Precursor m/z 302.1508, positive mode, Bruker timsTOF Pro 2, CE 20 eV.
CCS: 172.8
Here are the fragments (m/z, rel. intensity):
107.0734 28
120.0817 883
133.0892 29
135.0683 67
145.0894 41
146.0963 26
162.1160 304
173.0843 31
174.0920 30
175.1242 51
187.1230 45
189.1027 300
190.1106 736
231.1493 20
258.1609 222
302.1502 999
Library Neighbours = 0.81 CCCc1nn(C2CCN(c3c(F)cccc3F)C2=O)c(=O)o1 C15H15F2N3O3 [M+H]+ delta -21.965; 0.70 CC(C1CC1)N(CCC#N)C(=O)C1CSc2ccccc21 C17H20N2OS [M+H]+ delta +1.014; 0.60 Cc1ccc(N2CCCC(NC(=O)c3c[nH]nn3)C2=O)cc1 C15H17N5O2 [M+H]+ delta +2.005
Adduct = [M+H]+
Neutral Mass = 301.1426
Formula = C16H19N3O3
Smiles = O=C1C(n2nc(CCC)oc2=O)CCN1c1ccc(C)cc1
Name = 3-[1-(4-methylphenyl)-2-oxopyrrolidin-3-yl]-5-propyl-2,3-dihydro-1,3,4-oxadiazol-2-one
